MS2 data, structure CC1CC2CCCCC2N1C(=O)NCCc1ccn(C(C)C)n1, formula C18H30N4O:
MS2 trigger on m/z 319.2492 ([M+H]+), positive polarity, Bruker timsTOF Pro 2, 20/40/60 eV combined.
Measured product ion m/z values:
strong (>30%): 180.1140 [C9H14N3O+] 81.0702 [C6H9+] 140.1444 [C9H18N+] 319.2497 [C18H31N4O+] 138.0671 [C6H8N3O+] 166.1234 [C10H16NO+] 95.0610 [C5H7N2+]
medium (5-30%): 123.1177 [C9H15+] 79.0546 [C6H7+] 67.0546 [C5H7+] 95.0861 [C7H11+]
weak (<5%): 123.0816 [C8H11O+] 77.0385 [C6H5+]
